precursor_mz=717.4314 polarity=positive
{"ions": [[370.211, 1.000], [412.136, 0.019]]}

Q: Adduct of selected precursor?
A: [2M+Na]+
Q: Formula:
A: C19H29N3O3
Q: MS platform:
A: Bruker timsTOF Pro 2
Q: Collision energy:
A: 20/40/60 eV combined
Q: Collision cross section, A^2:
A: 259.1
